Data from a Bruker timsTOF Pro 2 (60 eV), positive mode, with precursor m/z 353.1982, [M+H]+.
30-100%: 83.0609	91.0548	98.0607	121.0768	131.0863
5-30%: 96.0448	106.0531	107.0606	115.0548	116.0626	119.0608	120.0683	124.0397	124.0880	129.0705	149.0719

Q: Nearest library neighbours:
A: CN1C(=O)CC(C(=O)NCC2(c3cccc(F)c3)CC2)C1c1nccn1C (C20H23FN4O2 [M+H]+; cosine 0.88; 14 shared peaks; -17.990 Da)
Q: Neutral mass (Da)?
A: 352.1899
Q: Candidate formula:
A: C20H24N4O2
Q: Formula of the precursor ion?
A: C20H25N4O2+
Q: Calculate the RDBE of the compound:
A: 11
Q: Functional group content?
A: amide; lactam; benzene ring; imidazole
Q: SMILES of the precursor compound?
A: CN1C(=O)CC(C(=O)NC2(C)Cc3ccccc3C2)C1c1nccn1C
